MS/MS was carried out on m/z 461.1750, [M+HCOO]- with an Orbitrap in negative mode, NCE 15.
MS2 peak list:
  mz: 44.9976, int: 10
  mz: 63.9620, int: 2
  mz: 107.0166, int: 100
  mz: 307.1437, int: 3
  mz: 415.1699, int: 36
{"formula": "C22H28N2O4S", "smiles": "CCCS(=O)(=O)N1CCCc2cc(NC(=O)Cc3ccc(OCC)cc3)ccc21"}
